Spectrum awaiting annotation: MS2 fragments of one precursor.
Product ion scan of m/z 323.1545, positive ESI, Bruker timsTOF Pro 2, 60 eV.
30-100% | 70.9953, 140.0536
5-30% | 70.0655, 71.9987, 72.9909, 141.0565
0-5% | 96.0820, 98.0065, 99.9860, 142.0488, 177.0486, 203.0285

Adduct [M+H]+ -> M = 323.1545 - 1.0073 = 322.1472 Da
39 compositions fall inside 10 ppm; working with C15H22N4O2S (+2.7 ppm; RDBE 7).
Product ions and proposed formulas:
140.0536 C7H10NS+, loss of C8H13N3O2
98.0065 C4H4NS+, loss of C11H19N3O2
70.0655 C4H8N+, loss of C11H15N3O2S; pyrrolinium (proline/pyrrolidine immonium)
Assigned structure COC1CC(c2nc(C)no2)N(Cc2csc(C(C)C)n2)C1; molecular formula C15H22N4O2S.
